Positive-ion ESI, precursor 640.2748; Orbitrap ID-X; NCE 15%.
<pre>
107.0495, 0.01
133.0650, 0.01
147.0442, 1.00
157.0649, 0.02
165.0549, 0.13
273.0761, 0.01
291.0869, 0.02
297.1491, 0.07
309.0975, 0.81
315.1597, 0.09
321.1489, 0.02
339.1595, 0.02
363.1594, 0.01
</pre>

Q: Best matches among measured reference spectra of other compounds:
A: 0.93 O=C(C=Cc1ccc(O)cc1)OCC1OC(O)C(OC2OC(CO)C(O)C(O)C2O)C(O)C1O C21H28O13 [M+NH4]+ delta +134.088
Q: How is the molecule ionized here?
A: [M+NH4]+
Q: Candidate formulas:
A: C28H51Cl2F2O2PS2 (-0.6 ppm), C34H38O11 (-0.7 ppm), C21H40ClF5N4O9 (+0.9 ppm), C23H41ClF2N4O11 (-3.0 ppm); 386 CHNOPSFCl formulas within 5 ppm
Q: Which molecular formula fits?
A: C34H38O11
Q: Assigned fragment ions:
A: 309.0975 C15H17O7+, 165.0549 C9H9O3+, 147.0442 C9H7O2+
Q: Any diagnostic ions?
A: 147.0442 = coumaroyl acylium
Q: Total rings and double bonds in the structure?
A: 16
Q: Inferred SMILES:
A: O=C(CCc1ccc(O)cc1)CC(CCc1ccc(O)cc1)OC1OC(COC(=O)C=Cc2ccc(O)cc2)C(O)C(O)C1O
